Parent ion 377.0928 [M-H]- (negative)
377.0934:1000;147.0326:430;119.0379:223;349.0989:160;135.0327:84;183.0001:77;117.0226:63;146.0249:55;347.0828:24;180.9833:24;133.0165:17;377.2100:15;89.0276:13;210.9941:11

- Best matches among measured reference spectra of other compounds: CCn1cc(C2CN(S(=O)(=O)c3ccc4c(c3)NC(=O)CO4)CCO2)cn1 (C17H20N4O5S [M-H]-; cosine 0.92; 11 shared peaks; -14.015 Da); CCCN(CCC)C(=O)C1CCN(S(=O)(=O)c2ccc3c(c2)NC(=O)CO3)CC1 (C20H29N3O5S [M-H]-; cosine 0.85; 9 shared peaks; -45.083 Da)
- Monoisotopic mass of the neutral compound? 378.0998
- Proposed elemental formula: C16H18N4O5S
- What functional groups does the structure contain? lactam, sulfonamide, benzene ring, morpholine, pyrazole
- Structure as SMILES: Cn1cc(C2CN(S(=O)(=O)c3ccc4c(c3)NC(=O)CO4)CCO2)cn1
- Which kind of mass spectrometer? Bruker timsTOF Pro 2
- Collision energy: 20/40/60 eV combined
- Collision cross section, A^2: 179.6
